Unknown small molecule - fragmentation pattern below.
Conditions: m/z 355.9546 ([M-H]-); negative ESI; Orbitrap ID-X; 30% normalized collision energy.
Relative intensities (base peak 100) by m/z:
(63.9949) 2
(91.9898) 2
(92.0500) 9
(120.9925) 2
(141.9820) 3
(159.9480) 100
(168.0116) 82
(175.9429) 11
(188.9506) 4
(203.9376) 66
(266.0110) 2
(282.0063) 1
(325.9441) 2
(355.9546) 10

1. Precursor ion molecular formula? C14H8Cl2NO4S-
2. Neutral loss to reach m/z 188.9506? C7H5NO2S
3. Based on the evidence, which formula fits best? C14H9Cl2NO4S
4. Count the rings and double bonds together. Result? 10
5. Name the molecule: Dotinurad
6. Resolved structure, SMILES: O=C(c1cc(Cl)c(O)c(Cl)c1)N1CS(=O)(=O)c2ccccc21
